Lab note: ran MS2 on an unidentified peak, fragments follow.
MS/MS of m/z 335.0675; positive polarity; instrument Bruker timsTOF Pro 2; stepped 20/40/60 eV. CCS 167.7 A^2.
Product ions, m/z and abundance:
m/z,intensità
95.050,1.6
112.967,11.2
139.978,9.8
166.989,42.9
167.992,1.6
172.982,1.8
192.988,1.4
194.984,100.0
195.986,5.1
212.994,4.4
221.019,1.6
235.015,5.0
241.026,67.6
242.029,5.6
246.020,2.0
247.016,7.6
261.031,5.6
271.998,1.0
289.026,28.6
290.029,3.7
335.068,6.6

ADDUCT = [M+H]+
NEUTRAL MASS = 334.0599
PRECURSOR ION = C13H14F3N2O3S+
NEUTRAL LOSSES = C2H6O (ethanol) to 289.026
FORMULA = C13H13F3N2O3S
RDBE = 7
SMILES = C#CCCCC(=O)Nc1nc(C(=O)OCC)c(C(F)(F)F)s1
NAME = ethyl 2-(hex-5-ynamido)-5-(trifluoromethyl)-1,3-thiazole-4-carboxylate
